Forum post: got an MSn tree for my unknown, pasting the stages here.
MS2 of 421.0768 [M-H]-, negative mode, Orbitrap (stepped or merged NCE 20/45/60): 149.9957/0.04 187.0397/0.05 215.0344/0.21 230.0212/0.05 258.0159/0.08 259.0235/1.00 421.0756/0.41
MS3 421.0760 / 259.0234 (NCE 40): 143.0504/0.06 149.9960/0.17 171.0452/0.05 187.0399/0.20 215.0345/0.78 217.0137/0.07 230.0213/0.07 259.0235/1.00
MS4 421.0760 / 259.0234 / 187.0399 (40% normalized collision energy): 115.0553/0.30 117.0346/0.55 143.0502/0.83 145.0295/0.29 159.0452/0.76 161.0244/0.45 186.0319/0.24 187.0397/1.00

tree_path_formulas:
C19H17O11-, minus C6H10O5 gives C13H7O6-
{"formula": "C19H18O11", "class": "Organoheterocyclic compounds > Benzopyrans > 1-benzopyrans", "smiles": "O=c1c2c(O)cc(OC3OC(CO)C(O)C(O)C3O)cc2oc2c(O)ccc(O)c12"}
